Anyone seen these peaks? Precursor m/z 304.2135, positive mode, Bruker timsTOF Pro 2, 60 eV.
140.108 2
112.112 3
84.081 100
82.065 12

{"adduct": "[M+H]+", "formula": "C16H25N5O", "diagnostic_ions": "84.081 = tetrahydropyridinium (piperidine type)", "rdbe": "7", "smiles": "CN1CCCC1C(=O)N1CCC(c2nnc3n2CCC3)CC1"}
